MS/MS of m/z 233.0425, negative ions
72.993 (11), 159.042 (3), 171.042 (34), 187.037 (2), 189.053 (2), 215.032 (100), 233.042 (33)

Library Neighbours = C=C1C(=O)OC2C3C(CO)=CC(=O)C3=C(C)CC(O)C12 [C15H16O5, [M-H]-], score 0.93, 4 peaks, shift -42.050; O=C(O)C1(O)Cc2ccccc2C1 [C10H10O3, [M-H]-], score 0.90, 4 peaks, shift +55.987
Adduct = [M-H]-
Formula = C10H9F3O3
Fragments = 215.032 C10H6F3O2-, 171.042 C9H6F3-, 72.993 C2HO3-
Smiles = O=C(O)C(O)Cc1cccc(C(F)(F)F)c1
Instrument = Orbitrap ID-X
Collision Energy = NCE 20%
